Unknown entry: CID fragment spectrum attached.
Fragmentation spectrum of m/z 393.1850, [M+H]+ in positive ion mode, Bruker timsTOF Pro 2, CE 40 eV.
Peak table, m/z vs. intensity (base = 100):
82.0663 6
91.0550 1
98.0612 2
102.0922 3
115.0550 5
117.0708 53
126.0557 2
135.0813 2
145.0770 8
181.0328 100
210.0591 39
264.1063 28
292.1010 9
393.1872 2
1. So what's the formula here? C20H28N2O4S
2. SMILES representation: O=C(NCC1CCOC1)C1CCN(S(=O)(=O)c2ccc3c(c2)CCC3)CC1
3. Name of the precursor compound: 1-(2,3-dihydro-1H-indene-5-sulfonyl)-N-[(oxolan-3-yl)methyl]piperidine-4-carboxamide
